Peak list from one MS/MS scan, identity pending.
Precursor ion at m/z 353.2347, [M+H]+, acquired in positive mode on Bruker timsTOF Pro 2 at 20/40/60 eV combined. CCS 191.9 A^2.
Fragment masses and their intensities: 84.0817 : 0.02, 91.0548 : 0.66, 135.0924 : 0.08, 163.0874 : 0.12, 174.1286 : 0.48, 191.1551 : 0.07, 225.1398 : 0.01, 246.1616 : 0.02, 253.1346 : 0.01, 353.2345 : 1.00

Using [M+H]+, the arithmetic 353.2347 - 1.0073 gives 352.2274 Da for M.
26 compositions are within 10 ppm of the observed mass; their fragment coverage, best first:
C21H28N4O +3.2 ppm, 99%
C18H29FN4O2 -0.1 ppm, 97%
C19H33N2O2P -1.5 ppm, 97%
C18H32N4OS -6.4 ppm, 97%
C20H33ClN2O -2.0 ppm, 96%
C21H28N4O was retained as the molecular formula: +3.2 ppm, RDBE 10, best fragment agreement.
Sub-formulas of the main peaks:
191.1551 C12H19N2+, loss of C9H10N2O
174.1286 C12H16N+, loss of C9H13N3O
163.0874 C9H11N2O+, loss of C12H18N2
135.0924 C8H11N2+, loss of C13H18N2O
91.0548 C7H7+, loss of C14H22N4O; benzyl/tropylium
Each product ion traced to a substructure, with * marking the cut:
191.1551 *NC1CCCN(Cc2ccccc2)C1
174.1286 *C1CCCN(Cc2ccccc2)C1
163.0874 *C(=O)Cc1n[nH]c2c1CCCC2
135.0924 *Cc1n[nH]c2c1CCCC2
Formula C21H28N4O - structure O=C(Cc1n[nH]c2c1CCCC2)NC1CCCN(Cc2ccccc2)C1.
